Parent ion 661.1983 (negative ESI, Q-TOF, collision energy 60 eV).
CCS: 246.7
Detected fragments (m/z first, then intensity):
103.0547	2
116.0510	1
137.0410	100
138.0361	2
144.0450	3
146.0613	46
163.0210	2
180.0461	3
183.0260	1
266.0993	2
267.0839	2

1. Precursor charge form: [2M-H]-
2. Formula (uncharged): C18H15F2NO3
3. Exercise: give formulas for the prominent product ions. 146.0613 C9H8NO-; 137.0410 C8H6FO-
4. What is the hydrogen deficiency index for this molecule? 11
5. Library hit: 3-({bicyclo[4.2.0]octa-1,3,5-trien-7-yl}formamido)-3-(2,4-difluorophenyl)propanoic acid
6. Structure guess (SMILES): O=C(O)CC(NC(=O)C1Cc2ccccc21)c1ccc(F)cc1F
